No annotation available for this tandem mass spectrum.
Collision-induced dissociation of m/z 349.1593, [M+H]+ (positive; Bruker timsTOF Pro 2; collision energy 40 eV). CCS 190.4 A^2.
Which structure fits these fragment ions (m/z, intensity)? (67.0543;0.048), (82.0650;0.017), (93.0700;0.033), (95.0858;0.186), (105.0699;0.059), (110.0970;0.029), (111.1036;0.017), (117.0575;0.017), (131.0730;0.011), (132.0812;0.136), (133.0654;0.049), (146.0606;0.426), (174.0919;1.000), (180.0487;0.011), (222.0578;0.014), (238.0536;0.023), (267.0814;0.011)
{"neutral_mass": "348.1508", "formula": "C18H24N2O3S", "groups": "amide, sulfonamide, benzene ring", "smiles": "CC(=O)N1CCCc2ccc(S(=O)(=O)NCC3CC=CCC3)cc21"}
